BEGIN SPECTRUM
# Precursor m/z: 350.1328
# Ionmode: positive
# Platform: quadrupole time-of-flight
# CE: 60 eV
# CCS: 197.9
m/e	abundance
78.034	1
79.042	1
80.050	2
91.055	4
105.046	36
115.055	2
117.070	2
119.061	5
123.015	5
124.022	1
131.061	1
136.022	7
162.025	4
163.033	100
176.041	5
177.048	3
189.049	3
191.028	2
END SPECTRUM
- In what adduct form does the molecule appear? [M+H]+
- State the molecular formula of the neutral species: C20H19N3OS
- Please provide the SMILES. c1cnccc1-c1ncc(C(=O)N2CCC(c3ccccc3)CC2)s1
